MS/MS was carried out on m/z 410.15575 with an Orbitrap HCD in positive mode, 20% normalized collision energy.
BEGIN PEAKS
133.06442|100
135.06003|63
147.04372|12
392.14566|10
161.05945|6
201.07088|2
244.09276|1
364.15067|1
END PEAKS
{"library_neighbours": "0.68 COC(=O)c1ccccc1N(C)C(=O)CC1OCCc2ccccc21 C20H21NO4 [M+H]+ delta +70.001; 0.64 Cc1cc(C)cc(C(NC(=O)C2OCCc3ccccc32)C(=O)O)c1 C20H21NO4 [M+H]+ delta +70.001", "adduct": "[M+H]+", "neutral_mass": "409.1489", "candidate_formulas": "C24H21F2NO3 (-1.2 ppm), C21H28ClNO3S (+1.5 ppm), C27H20FNO2 (+1.6 ppm), C18H26ClF2NO5 (+4.2 ppm), C17H26F2NO6P (+4.6 ppm); 72 CHNOPSFCl formulas within 5 ppm", "formula": "C24H21F2NO3", "fragments": "147.04372 C9H7O2+; 135.06003 C9H8F+; 133.06442 C9H9O+", "class": "Lactams / Beta lactams", "smiles": "O=C1C(CCC(O)c2ccc(F)cc2)C(c2ccc(O)cc2)N1c1ccc(F)cc1", "name": "Ezetimibe"}
